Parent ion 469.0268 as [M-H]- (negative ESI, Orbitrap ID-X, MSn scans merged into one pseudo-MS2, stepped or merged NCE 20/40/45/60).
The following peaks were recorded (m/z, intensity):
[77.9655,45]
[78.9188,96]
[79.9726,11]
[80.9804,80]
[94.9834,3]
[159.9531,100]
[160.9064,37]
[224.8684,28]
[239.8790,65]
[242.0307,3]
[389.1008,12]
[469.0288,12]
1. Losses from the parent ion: BrH (hydrogen bromide) to 389.1008
2. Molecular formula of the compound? C19H23BrN2O3S2
3. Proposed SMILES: Cc1ccccc1CNC(=O)C1(C)CCN(S(=O)(=O)c2ccc(Br)s2)CC1
4. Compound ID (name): 1-[(5-BROMOTHIOPHEN-2-YL)SULFONYL]-4-METHYL-N-[(2-METHYLPHENYL)METHYL]PIPERIDINE-4-CARBOXAMIDE
